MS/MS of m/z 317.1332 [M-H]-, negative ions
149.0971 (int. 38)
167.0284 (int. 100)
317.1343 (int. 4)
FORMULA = C17H22N2O2S
SMILES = Cc1cc(=O)nc(SCCOc2ccc(C(C)(C)C)cc2)[nH]1
INSTRUMENT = Orbitrap ID-X
COLLISION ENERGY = 15% (normalized)
